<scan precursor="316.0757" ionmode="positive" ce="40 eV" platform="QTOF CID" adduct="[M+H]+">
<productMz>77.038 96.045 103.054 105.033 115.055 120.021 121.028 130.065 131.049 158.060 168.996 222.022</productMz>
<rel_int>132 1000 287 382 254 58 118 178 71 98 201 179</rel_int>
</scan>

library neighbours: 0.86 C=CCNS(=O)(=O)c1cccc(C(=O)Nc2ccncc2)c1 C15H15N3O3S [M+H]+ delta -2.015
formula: C15H13N3O3S
precursor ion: C15H14N3O3S+
smiles: C#CCNS(=O)(=O)c1cccc(C(=O)Nc2ccncc2)c1
name: 3-[(prop-2-yn-1-yl)sulfamoyl]-N-(pyridin-4-yl)benzamide
